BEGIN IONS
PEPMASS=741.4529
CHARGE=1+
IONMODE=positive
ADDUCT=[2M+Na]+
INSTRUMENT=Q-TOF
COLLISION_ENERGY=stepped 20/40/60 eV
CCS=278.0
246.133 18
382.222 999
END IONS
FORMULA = C19H29N5O2
RDBE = 8
NAME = N-{[(2R,4R)-1-(6-aminopyrimidin-4-yl)-4-methoxypyrrolidin-2-yl]methyl}-2-(4-methylcyclohexylidene)acetamide
SMILES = COC1CC(CNC(=O)C=C2CCC(C)CC2)N(c2cc(N)ncn2)C1
